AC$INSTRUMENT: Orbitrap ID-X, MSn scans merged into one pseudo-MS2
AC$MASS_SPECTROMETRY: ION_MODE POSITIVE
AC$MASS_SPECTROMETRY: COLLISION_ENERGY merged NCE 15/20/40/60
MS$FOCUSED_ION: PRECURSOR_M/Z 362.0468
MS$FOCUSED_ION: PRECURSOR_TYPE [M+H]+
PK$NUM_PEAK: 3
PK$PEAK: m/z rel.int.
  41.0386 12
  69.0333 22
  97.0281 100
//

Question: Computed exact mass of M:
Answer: 361.0387
Question: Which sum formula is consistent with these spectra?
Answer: C14H16ClNO6S
Question: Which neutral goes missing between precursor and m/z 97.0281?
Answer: C9H12ClNO4S
Question: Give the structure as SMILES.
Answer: COCCOc1ccc(Cl)cc1S(=O)(=O)NC(=O)C1=COCC1
